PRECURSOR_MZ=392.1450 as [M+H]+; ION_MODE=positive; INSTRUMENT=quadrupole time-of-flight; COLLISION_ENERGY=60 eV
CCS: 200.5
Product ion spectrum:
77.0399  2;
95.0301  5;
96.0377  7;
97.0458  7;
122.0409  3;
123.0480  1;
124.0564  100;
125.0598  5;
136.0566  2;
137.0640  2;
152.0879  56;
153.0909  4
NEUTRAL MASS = 391.1366
FRAGMENTS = 152.0879 C9H11FN+, 124.0564 C7H7FN+, 97.0458 C6H6F+
FORMULA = C19H22FN3O3S
GROUPS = amide; aniline nitrogen; sulfonamide; benzene ring; aryl fluoride
SMILES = CCN(CC(=O)N1c2ccc(S(N)(=O)=O)cc2CC1C)c1ccc(F)cc1
